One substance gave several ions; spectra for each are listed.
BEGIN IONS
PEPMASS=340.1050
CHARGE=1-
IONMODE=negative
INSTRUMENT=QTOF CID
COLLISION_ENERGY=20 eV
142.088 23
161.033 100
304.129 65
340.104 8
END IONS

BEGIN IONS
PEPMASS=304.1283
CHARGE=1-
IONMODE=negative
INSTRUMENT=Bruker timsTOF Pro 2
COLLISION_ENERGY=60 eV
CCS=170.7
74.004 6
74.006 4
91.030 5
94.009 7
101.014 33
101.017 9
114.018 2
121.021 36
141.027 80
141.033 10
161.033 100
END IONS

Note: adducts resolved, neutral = 305.1356 from 340.1050 as [M+Cl]-; 305.1356 from 304.1283 as [M-H]-.
1. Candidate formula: C13H18F3N3O2
2. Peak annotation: from the [M-H]- precursor, 161.033 C6H4F3N2-, 141.027 C6H3F2N2-, 121.021 C6H2FN2-, 101.014 C6HN2-, 74.004 C5N-
3. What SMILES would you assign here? CC(C)(C)C(CO)NC(=O)Nc1ccc(C(F)(F)F)nc1
